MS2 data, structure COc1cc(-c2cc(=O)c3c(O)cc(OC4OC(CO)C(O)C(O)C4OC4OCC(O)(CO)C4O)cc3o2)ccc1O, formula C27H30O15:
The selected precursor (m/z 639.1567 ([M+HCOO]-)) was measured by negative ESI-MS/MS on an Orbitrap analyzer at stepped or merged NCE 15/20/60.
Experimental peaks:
<masses>299.0554 284.0320 593.1516 283.0241 285.0399 298.0477 297.0399 255.0292</masses>
<heights>1.00 0.91 0.17 0.08 0.05 0.05 0.05 0.04</heights>
<annotation>"C16H11O6-" "C15H8O6-" "C27H29O15-" "C15H7O6-" "C15H9O6-" "C16H10O6-" "C16H9O6-" "C14H7O5-"</annotation>
